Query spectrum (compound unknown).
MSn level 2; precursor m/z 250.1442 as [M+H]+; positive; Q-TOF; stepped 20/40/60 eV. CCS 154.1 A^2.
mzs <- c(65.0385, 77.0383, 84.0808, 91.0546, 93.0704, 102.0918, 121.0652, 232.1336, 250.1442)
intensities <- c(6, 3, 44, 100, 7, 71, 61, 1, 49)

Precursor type [M+H]+; M(neutral) = 250.1442 - 1.0073 = 249.1369 Da.
Taking C14H19NO3 from the 8 candidates at 10 ppm (+1.7 ppm error, RDBE 6).
Diagnostic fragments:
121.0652 C8H9O+, loss of C6H11NO2
102.0918 C5H12NO+, loss of C9H8O2
93.0704 C7H9+, loss of C7H11NO3
91.0546 C7H7+, loss of C7H13NO3; benzyl/tropylium
84.0808 C5H10N+, loss of C9H10O3; tetrahydropyridinium (piperidine type)
65.0385 C5H5+, loss of C9H15NO3
Annotation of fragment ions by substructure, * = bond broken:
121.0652 *Cc1ccccc1OC
102.0918 *N1CCCC(O)C1
93.0704 *Cc1ccccc1*
91.0546 *Cc1ccccc1*
We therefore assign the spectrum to COc1ccccc1CC(=O)N1CCCC(O)C1, a compound of formula C14H19NO3.
